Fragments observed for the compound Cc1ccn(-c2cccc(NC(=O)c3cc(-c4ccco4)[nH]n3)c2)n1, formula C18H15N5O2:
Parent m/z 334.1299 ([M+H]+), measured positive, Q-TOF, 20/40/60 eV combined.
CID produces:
77.0385 12 C6H5+
78.0355 5
105.0337 15 C7H5O+
105.0450 4 C6H5N2+
106.0290 17
116.0498 2
133.0404 5 C7H5N2O+
134.0718 9 C7H8N3+
161.0352 100 C8H5N2O2+
174.1033 56 C10H12N3+
294.0992 8
334.1303 31 C18H16N5O2+
Ion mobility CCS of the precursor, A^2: 186.2
